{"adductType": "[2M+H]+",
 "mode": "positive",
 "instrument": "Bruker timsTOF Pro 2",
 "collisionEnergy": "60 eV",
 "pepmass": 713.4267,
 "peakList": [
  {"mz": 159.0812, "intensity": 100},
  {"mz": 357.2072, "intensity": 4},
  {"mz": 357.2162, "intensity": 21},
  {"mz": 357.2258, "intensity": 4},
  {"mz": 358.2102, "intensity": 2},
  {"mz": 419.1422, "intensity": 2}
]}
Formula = C21H28N2O3
Fragments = 357.2162 C21H29N2O3+, 159.0812 C11H11O+
Smiles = NC(=O)C1CCOC1C1CCN(C(=O)c2ccc3c(c2)CCCC3)CC1
